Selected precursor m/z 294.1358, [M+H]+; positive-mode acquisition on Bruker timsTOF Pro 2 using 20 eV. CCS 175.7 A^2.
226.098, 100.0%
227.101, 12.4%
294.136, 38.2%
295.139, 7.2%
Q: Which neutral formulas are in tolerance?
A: C14H20N3O2P (-2.7 ppm), C16H15N5O (+2.9 ppm), C15H20ClN3O (-3.3 ppm), C8H19F4N5S (-4.1 ppm), C14H25Cl2NO (-9.5 ppm); 23 CHNOPSFCl formulas within 10 ppm
Q: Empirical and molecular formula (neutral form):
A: C16H15N5O
Q: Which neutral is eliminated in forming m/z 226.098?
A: C3H4N2
Q: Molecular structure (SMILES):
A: Cc1cnc(C(=O)Nc2cccc(Cn3ccnc3)c2)cn1
